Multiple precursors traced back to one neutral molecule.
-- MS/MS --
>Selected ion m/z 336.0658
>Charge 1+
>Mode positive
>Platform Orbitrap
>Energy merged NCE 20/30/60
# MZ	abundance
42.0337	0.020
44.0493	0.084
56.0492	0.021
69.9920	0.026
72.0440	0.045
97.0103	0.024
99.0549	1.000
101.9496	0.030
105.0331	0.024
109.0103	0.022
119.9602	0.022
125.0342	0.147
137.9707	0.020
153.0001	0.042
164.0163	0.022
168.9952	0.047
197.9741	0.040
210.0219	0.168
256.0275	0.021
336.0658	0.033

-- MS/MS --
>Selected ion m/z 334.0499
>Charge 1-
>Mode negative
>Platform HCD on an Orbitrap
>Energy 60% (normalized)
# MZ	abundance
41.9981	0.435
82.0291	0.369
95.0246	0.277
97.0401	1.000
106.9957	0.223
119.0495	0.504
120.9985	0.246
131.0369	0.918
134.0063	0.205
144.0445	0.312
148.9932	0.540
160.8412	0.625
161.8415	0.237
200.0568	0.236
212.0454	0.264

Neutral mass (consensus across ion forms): 335.0585 from 336.0658 as [M+H]+, 335.0572 from 334.0499 as [M-H]-
Molecular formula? C14H13N3O5S
Assign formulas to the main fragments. from the [M+H]+ precursor, 210.0219 C9H8NO3S+, 125.0342 C5H5N2O2+, 99.0549 C4H7N2O+, 72.0440 C3H6NO+, 44.0493 C2H6N+
Name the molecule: isoxicam
Q: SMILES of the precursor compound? Cc1cc(NC(=O)C2=C(O)c3ccccc3S(=O)(=O)N2C)no1
